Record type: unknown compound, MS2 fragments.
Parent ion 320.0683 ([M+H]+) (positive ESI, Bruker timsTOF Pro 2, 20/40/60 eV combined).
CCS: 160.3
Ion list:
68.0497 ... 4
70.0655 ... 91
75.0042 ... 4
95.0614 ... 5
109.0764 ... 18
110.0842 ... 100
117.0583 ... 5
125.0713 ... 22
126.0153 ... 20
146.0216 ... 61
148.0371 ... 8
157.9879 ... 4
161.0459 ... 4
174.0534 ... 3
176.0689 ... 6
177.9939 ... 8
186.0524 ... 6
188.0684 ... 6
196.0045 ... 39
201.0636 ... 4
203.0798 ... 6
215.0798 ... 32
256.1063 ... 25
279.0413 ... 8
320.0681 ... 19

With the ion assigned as [M+H]+, the free molecule has mass 320.0683 - 1.0073 = 319.0610.
Tolerance 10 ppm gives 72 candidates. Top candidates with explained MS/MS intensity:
C8H18ClN3O6S +1.7 ppm, 86%
C14H10FN3O5 +1.8 ppm, 83%
C12H12F3N3O2S +2.5 ppm, 99%
C10H9N9O2S +3.2 ppm, 93%
Most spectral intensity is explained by C12H12F3N3O2S; it sits at +2.5 ppm with RDBE 7.
My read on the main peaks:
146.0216 C6H3F3N+, loss of C6H10N2O2S
126.0153 C6H2F2N+, loss of C6H11FN2O2S
110.0842 C6H10N2+, loss of C6H3F3NO2S
109.0764 C6H9N2+, loss of C6H4F3NO2S
70.0655 C4H8N+, loss of C8H5F3N2O2S
Product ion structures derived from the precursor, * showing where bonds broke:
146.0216 *c1ccc(C(F)(F)F)cn1
110.0842 *N(CCC#N)C1CC1
109.0764 *N(CCC#N)C1CC1
70.0655 *CN(*)C1CC1
Solution: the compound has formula C12H12F3N3O2S and SMILES N#CCCN(C1CC1)S(=O)(=O)c1ccc(C(F)(F)F)cn1.
